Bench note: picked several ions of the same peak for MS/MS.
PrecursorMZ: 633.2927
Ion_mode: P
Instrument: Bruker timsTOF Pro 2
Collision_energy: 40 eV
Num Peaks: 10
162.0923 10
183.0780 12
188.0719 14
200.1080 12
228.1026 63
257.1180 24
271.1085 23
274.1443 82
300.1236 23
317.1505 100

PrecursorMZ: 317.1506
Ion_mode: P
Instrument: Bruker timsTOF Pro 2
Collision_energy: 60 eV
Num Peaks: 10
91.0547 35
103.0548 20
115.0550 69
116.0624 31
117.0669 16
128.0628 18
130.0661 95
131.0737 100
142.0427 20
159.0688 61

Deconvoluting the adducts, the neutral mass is 316.1427 from 633.2927 as [2M+H]+; 316.1433 from 317.1506 as [M+H]+.
{"formula": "C17H20N2O4", "fragments": "from the [2M+H]+ precursor, 317.1505 C17H21N2O4+; 274.1443 C16H20NO3+; 271.1085 C15H15N2O3+; 257.1180 C16H17O3+; 228.1026 C14H14NO2+", "name": "ethyl 6-methyl-2-oxo-4-[4-(prop-2-en-1-yloxy)phenyl]-1,2,3,4-tetrahydropyrimidine-5-carboxylate", "smiles": "C1(c2ccc(OCC=C)cc2)NC(=O)NC(C)=C1C(=O)OCC"}
